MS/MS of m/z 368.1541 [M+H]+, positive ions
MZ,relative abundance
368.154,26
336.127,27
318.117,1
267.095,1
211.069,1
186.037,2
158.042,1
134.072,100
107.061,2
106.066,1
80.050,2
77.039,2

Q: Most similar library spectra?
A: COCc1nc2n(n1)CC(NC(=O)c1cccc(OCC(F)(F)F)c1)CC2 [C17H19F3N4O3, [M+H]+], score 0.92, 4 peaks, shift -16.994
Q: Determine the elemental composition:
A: C16H19F2N5O3
Q: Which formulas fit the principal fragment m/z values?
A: 336.127 C15H16F2N5O2+; 134.072 C7H8N3+
Q: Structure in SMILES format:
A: COCc1nc2n(n1)CC(NC(=O)c1ccnc(OCC(F)F)c1)CC2
Q: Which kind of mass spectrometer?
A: Bruker timsTOF Pro 2
Q: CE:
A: 20/40/60 eV combined
Q: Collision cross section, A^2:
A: 193.8
